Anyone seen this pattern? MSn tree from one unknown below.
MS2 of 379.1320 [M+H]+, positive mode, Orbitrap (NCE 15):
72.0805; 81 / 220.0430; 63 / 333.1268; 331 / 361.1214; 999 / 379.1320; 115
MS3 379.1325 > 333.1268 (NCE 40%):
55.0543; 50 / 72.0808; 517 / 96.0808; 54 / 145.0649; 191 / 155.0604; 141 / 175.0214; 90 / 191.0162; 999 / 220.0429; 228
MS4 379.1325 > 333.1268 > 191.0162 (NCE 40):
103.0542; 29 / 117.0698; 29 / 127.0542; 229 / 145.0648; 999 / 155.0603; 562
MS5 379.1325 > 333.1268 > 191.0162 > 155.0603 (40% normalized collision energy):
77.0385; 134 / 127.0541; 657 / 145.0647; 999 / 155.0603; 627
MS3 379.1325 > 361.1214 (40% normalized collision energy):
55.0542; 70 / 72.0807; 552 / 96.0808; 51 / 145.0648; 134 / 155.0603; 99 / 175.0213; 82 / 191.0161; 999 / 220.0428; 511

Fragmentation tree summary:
C18H23N2O5S+ -(CH2O2)-> C17H21N2O3S+ -(C7H14N2O)-> C10H7O2S+
C18H23N2O5S+ -(H2O)-> C18H21N2O4S+
Question: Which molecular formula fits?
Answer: C18H22N2O5S
Question: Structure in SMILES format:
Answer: CC(C)(CNC(=O)CCNS(=O)(=O)c1ccc2ccccc2c1)C(=O)O
Question: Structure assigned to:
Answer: 2,2-dimethyl-3-[3-(naphthalene-2-sulfonamido)propanamido]propanoic acid
